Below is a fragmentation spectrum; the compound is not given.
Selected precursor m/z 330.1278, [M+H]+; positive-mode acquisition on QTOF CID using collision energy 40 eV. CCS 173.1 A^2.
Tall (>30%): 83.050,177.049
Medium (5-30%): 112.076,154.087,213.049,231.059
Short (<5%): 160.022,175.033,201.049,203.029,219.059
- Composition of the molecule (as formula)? C17H19N3O2S
- Annotated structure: CC1CC1C(=O)NCCC(=O)Nc1cccc(-c2nccs2)c1
- Molecule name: 3-[(2-methylcyclopropyl)formamido]-N-[3-(1,3-thiazol-2-yl)phenyl]propanamide
